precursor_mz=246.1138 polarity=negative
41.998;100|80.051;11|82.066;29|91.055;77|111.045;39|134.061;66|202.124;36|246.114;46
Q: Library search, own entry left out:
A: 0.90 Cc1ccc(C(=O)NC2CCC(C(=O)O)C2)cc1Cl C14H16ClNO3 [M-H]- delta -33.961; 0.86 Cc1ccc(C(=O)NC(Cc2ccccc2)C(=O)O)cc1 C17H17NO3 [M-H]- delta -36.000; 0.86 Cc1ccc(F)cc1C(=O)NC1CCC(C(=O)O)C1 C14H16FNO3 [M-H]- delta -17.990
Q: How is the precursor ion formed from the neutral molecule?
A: [M-H]-
Q: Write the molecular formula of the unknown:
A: C14H17NO3
Q: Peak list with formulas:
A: 134.061 C8H8NO-; 91.055 C7H7-; 41.998 CNO-
Q: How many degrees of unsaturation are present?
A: 7
Q: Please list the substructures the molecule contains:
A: carboxylic acid; amide; benzene ring
Q: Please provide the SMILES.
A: Cc1cccc(C(=O)NC2CCC(C(=O)O)C2)c1
Q: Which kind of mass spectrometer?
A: Orbitrap ID-X
Q: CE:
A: NCE 45
